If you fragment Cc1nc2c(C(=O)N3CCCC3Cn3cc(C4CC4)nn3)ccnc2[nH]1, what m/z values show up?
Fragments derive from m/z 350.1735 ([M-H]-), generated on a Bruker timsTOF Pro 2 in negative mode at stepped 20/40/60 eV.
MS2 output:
+++, > 30 %: m/z 108.0570 [C5H6N3-], 132.0572 [C7H6N3-], 350.1742 [C18H20N7O-]
++, 5–30 %: m/z 131.0491, 145.0649, 175.0626 [C8H7N4O-], 241.1107 [C13H13N4O-]
+, ≤ 5 %: m/z 116.0262 [C6H2N3-], 201.0785 [C10H9N4O-]
